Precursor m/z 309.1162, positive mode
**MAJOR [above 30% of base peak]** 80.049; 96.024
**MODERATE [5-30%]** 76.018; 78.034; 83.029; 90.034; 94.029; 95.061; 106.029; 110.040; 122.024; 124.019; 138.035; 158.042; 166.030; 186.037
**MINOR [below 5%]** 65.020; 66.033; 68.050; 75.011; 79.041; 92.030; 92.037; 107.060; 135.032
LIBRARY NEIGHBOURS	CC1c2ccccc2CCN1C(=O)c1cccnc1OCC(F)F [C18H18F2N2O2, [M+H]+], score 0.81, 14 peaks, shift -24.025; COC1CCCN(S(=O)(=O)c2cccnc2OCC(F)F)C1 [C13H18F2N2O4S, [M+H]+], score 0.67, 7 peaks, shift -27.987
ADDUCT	[M+H]+
FORMULA	C14H14F2N4O2
PRECURSOR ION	C14H15F2N4O2+
FRAGMENTS	186.037 C8H6F2NO2+; 122.024 C6H4NO2+; 80.049 C5H6N+
GROUPS	amide; pyridine; pyrazole
SMILES	O=C(c1cccnc1OCC(F)F)N1CCc2[nH]ncc2C1
INSTRUMENT	Bruker timsTOF Pro 2
COLLISION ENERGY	60 eV
CCS	165.7
